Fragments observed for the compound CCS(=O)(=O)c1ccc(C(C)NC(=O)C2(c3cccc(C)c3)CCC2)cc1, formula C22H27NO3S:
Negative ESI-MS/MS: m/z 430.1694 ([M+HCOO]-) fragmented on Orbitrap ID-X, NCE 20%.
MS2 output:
44.9977 999
238.0539 58
384.1639 687
